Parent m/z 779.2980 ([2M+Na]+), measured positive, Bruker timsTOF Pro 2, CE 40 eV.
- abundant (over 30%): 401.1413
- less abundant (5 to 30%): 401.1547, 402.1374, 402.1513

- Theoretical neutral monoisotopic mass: 378.1526
- What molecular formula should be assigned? C18H23FN4O2S
